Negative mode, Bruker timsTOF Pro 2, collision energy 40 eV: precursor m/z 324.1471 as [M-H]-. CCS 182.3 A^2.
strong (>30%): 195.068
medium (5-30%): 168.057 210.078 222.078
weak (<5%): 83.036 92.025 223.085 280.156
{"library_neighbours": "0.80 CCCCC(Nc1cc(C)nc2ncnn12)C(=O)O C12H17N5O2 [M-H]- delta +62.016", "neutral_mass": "325.1539", "formula": "C17H19N5O2", "precursor_ion": "C17H18N5O2-", "fragments": "280.156 C16H18N5-, 222.078 C12H8N5-, 210.078 C11H8N5-, 195.068 C11H7N4-", "smiles": "CCC(C)C(Nc1cc(-c2ccccc2)nc2ncnn12)C(=O)O", "name": "(2S,3S)-3-methyl-2-({5-phenyl-[1,2,4]triazolo[1,5-a]pyrimidin-7-yl}amino)pentanoic acid"}
